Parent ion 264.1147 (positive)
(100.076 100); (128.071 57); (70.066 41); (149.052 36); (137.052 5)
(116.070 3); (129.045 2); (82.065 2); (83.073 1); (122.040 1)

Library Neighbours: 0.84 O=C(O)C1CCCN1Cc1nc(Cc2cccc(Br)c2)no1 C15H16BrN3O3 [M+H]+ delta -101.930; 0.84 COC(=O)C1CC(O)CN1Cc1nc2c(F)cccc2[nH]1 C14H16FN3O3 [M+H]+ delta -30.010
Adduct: [M+H]+
Formula: C13H14FN3O2
Precursor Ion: C13H15FN3O2+
Smiles: C1CC(C(=O)O)N(Cc2nc3c(F)cccc3[nH]2)C1
Instrument: Bruker timsTOF Pro 2
Collision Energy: 40 eV
Ccs: 156.3
